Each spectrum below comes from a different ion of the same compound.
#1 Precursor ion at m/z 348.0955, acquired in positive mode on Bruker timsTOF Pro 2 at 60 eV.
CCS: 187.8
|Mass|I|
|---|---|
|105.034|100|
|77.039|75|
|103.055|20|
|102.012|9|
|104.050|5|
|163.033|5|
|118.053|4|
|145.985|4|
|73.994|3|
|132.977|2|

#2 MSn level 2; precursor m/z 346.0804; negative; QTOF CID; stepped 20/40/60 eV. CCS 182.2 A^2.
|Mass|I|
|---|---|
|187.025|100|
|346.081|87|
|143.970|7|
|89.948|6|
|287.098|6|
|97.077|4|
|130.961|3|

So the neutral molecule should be 347.0882 from 348.0955 as [M+H]+; 347.0877 from 346.0804 as [M-H]-.
Which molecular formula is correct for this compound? C15H17N5OS2
Peak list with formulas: from the [M+H]+ precursor, 163.033 C8H7N2S+; 145.985 C3H4N3S2+; 118.053 C7H6N2+; 102.012 C2H4N3S+; 77.039 C6H5+
Canonical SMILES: CC(C)CNc1nnc(SCc2nnc(-c3ccccc3)o2)s1
Chemical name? N-(2-methylpropyl)-5-{[(5-phenyl-1,3,4-oxadiazol-2-yl)methyl]sulfanyl}-1,3,4-thiadiazol-2-amine
